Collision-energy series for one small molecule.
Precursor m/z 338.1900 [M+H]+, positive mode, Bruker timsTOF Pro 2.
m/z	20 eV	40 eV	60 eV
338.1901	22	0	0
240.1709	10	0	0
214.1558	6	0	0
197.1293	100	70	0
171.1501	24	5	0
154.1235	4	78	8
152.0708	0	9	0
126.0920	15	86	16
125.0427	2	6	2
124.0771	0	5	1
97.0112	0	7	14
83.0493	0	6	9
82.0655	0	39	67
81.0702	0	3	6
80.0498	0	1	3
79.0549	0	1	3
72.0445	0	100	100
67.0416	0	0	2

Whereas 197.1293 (C10H17N2O2+) is the most intense fragment under gentle conditions, 72.0445 (C3H6NO+) prevails under harsh ones.
Formula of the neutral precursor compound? C17H27N3O2S
SMILES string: CC(Cc1cccs1)NC(=O)N1CCC(CC(=O)N(C)C)CC1
